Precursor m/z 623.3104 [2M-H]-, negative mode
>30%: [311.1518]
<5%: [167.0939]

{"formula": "C17H20N4O2", "name": "5-[1-(2,3-dihydro-1H-indene-2-carbonyl)piperidin-3-yl]-2,3-dihydro-1H-1,2,4-triazol-3-one", "smiles": "O=C(C1Cc2ccccc2C1)N1CCCC(c2nc(=O)[nH][nH]2)C1", "instrument": "Bruker timsTOF Pro 2", "collision_energy": "20 eV", "ccs": "242.9"}
